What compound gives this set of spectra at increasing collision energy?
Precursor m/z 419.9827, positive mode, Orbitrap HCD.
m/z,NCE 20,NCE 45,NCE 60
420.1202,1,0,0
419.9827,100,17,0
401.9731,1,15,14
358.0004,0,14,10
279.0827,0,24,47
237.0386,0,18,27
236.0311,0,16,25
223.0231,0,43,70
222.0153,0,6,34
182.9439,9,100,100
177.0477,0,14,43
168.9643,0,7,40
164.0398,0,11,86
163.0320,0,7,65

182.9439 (C7H4BrO+) becomes the base peak at high energy, while 419.9827 (C17H15BrN3OS2+) holds that role at low energy.
ADDUCT: [M+H]+
FRAGMENTS: 401.9731 C17H13BrN3S2+; 236.0311 C10H10N3S2+; 223.0231 C9H9N3S2+; 222.0153 C9H8N3S2+; 182.9439 C7H4BrO+; 177.0477 C9H9N2S+; 168.9643 C7H6Br+
FORMULA: C17H14BrN3OS2
SMILES: Nc1nc(SCC(=O)c2ccc(Br)cc2)nc2sc3c(c12)CCC3
